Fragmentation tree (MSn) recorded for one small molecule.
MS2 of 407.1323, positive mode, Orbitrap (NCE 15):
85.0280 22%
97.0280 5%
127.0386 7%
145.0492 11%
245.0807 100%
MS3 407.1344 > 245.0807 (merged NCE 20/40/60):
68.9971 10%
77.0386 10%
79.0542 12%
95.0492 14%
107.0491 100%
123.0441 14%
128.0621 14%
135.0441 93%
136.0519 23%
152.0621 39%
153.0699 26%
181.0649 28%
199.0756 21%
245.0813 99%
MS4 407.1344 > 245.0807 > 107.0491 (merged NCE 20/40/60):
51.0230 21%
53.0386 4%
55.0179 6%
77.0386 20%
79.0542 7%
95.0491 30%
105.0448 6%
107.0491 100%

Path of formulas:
C20H23O9+ -(C6H10O5)-> C14H13O4+ -(C7H6O3)-> C7H7O+
Adduct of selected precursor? [M+H]+. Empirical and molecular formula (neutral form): C20H22O9. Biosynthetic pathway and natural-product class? Shikimates and Phenylpropanoids / Stilbenoids. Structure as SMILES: OCC1OC(Oc2cc(O)cc(C=Cc3ccc(O)c(O)c3)c2)C(O)C(O)C1O. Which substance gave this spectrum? Astringin. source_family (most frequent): Pinaceae.
